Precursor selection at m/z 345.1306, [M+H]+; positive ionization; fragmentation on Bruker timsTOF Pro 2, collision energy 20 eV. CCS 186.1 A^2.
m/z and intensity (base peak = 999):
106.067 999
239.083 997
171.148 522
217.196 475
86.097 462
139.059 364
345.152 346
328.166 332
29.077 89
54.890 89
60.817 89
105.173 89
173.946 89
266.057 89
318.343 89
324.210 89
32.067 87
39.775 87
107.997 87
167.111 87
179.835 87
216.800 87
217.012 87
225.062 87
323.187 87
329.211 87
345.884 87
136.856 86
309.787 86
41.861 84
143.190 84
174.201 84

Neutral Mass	344.1228
Candidate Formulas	C12H25O9P (-0.9 ppm), C15H24N2O3S2 (+1.4 ppm), C17H20ClF3N2 (-9.8 ppm); 78 CHNOPSFCl formulas within 10 ppm
Formula	C15H24N2O3S2
Fragments	107.997 CH4N2O2S+
Groups	aniline nitrogen; sulfonamide; benzene ring; pyrrolidine
Smiles	CC(C)(C)S(=O)Cc1cccc(NS(=O)(=O)N2CCCC2)c1
